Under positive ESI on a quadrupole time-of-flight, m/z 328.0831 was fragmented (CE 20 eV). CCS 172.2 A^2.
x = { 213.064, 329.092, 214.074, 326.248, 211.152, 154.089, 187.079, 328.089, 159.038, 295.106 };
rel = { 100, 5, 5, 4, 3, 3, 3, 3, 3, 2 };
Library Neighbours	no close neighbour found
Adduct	[M+Na]+
Candidate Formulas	C13H15N5O2S (-2.5 ppm), C15H16ClN3O2 (+2.5 ppm), C9H18ClF2N3O4 (-5.0 ppm), C11H14F3N5S (+5.5 ppm), C8H12F5N5O2 (+9.1 ppm); 48 CHNOPSFCl formulas within 10 ppm
Formula	C13H15N5O2S
Fragments	213.064 C10H10N2NaO2+
Smiles	c1(C)nnc(NC(=O)NCc2cccc(C(=O)NC)c2)s1
Name	N-methyl-3-({[(5-methyl-1,3,4-thiadiazol-2-yl)carbamoyl]amino}methyl)benzamide
